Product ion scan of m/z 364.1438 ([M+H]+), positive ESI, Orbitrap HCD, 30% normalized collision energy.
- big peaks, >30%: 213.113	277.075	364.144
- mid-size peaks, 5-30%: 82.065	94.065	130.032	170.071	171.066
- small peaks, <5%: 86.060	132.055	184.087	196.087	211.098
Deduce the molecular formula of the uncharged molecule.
C16H21N5O3S
Structural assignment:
c1nc(N2CC3CCN(S(=O)(=O)N4CCOCC4)C3C2)ccc1C#N
